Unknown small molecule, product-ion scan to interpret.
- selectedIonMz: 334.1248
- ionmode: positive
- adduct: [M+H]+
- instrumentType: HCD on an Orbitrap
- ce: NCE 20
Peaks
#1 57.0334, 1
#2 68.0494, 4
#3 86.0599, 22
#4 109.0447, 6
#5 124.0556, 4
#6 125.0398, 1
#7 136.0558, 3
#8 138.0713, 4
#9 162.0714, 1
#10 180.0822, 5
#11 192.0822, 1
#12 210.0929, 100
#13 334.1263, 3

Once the [M+H]+ adduct is accounted for, M = 334.1248 - 1.0073 = 333.1175 Da.
Of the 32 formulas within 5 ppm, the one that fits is C18H17F2NO3 (-0.4 ppm, RDBE 10).
Explaining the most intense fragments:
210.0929 C11H13FNO2+, loss of C7H5FO
180.0822 C10H11FNO+, loss of C8H7FO2
138.0713 C8H9FN+, loss of C10H9FO3
124.0556 C7H7FN+, loss of C11H11FO3
109.0447 C7H6F+, loss of C11H12FNO3; fluorobenzyl
86.0599 C4H8NO+, loss of C14H10F2O2
68.0494 C4H6N+, loss of C14H12F2O3
ID: OCC12COC(c3ccc(F)cc3)N1C(c1ccc(F)cc1)OC2  FORMULA: C18H17F2NO3
